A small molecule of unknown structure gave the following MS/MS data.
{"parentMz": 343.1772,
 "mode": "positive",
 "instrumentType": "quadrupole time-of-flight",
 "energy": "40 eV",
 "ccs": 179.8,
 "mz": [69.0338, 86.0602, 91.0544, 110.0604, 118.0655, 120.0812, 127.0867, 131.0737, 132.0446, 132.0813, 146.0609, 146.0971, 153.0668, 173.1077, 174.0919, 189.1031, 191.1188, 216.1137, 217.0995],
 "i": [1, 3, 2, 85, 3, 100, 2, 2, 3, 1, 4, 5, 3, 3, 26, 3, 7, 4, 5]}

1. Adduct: [M+H]+
2. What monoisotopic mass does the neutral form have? 342.1692
3. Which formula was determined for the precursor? C18H23N4O3+
4. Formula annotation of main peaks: 216.1137 C12H14N3O+, 191.1188 C11H15N2O+, 174.0919 C11H12NO+, 146.0971 C10H12N+, 146.0609 C9H8NO+, 132.0446 C8H6NO+, 120.0812 C8H10N+, 110.0604 C6H8NO+
5. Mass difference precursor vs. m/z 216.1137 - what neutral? C6H9NO2
6. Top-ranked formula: C18H22N4O3
7. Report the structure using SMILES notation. c1(C)nc(CNC(=O)NC2CCN(c3ccc(C)cc3)C2=O)oc1C
